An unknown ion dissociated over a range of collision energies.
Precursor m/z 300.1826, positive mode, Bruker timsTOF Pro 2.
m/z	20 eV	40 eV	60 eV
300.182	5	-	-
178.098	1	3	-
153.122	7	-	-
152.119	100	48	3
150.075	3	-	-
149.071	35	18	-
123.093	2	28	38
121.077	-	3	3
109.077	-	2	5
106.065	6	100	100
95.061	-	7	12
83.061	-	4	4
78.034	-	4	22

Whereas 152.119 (C8H14N3+) is the most intense fragment under gentle conditions, 106.065 (C7H8N+) prevails under harsh ones.
Q: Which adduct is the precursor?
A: [M+H]+
Q: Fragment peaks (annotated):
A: 152.119 C8H14N3+; 149.071 C8H9N2O+; 123.093 C7H11N2+; 106.065 C7H8N+; 95.061 C5H7N2+; 78.034 C5H4N+
Q: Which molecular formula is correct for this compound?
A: C16H21N5O
Q: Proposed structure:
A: c1(C2CCN(C(=O)NC(C)c3ccccn3)C2)nccn1C
